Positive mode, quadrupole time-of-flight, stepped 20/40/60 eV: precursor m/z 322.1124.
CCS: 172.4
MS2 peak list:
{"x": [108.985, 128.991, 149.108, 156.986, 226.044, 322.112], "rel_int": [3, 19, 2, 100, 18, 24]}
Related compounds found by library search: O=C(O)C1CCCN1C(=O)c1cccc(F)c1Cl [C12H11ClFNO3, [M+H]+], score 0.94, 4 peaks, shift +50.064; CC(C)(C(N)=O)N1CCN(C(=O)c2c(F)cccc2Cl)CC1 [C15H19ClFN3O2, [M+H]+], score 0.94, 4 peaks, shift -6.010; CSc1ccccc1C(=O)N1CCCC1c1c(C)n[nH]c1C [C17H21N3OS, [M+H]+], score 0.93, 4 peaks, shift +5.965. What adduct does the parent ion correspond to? [M+H]+. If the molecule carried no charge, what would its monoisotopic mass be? 321.1044. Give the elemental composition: C16H17ClFN3O. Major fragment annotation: 226.044 C11H10ClFNO+; 156.986 C7H3ClFO+; 128.991 C6H3ClF+. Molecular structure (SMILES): Cc1n[nH]c(C)c1C1CCCN1C(=O)c1ccc(F)cc1Cl.
